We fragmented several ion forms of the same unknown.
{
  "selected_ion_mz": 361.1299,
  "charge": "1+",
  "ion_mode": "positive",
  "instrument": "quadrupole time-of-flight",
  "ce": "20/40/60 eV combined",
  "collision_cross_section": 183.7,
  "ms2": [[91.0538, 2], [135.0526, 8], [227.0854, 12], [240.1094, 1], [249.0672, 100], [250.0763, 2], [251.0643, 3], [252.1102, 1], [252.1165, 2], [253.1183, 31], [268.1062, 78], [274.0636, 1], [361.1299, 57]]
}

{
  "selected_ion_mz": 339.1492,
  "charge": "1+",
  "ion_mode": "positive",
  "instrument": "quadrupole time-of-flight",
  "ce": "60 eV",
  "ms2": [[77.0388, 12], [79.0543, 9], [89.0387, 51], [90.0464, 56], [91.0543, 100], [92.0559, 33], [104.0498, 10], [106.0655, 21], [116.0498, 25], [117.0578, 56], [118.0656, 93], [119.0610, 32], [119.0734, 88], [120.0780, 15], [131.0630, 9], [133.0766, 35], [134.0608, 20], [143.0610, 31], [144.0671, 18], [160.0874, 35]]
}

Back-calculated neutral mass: 338.1407 from 361.1299 as [M+Na]+; 338.1419 from 339.1492 as [M+H]+.
1. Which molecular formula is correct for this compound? C15H22N4O3S
2. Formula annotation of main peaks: from the [M+Na]+ precursor, 249.0672 C10H14N2NaO2S+; 227.0854 C10H15N2O2S+; 135.0526 C5H8N2NaO+
3. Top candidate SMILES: n1c(CNc2ccc(C)c(S(=O)(=O)N(C)C)c2)noc1CCC
